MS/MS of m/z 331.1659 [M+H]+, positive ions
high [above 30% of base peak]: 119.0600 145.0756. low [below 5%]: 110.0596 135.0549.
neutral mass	330.1593
candidate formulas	C11H28ClN4O3P (-0.4 ppm), C19H18N6 (-2.0 ppm), C21H21F3 (-2.8 ppm); 23 CHNOPSFCl formulas within 5 ppm
formula	C19H18N6
precursor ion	C19H19N6+
fragments	145.0756 C9H9N2+, 119.0600 C7H7N2+
smiles	Cc1ccc2nc(CNc3cc(-c4ccccn4)nc(C)n3)cn2c1
instrument	Orbitrap ID-X
collision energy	NCE 60
